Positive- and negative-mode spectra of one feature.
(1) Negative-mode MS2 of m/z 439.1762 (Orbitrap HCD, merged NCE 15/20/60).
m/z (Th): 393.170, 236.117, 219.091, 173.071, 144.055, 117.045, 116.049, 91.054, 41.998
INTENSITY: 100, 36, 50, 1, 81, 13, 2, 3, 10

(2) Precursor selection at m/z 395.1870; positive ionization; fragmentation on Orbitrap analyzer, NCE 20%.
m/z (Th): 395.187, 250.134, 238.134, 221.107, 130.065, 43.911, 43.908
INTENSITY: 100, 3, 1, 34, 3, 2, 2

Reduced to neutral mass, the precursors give 394.1780 from 439.1762 as [M+HCOO]-, 394.1797 from 395.1870 as [M+H]+.
1. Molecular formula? C25H22N4O
2. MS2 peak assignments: from the [M+HCOO]- precursor, 393.170 C25H21N4O-, 236.117 C15H14N3-, 219.091 C15H11N2-, 144.055 C8H6N3-, 117.045 C7H5N2-
3. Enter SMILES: O=C(Cn1ccc2ccccc21)NC(Cc1ccccc1)c1nc2ccccc2[nH]1
